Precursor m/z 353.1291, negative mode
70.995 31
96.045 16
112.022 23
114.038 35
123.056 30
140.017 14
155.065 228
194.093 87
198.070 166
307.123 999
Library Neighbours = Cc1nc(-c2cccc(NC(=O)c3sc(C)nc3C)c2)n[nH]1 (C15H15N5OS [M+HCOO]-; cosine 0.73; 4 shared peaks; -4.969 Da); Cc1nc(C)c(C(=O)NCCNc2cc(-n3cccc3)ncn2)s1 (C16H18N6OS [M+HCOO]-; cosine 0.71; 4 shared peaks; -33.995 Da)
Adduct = [M+HCOO]-
Neutral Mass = 308.1307
Candidate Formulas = C14H20N4O2S (+0.6 ppm), C11H18F2N4O4 (+4.2 ppm), C15H21N2O3P (+6.2 ppm); 34 CHNOPSFCl formulas within 10 ppm
Formula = C14H20N4O2S
Fragments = 307.123 C14H19N4O2S-, 198.070 C8H12N3OS-, 194.093 C9H12N3O2-, 155.065 C7H11N2S-, 114.038 C5H8NS-
Smiles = Cc1nc(C)c(C(C)NC(=O)NCc2c(C)noc2C)s1
Instrument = Bruker timsTOF Pro 2
Collision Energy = stepped 20/40/60 eV
Ccs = 253.1
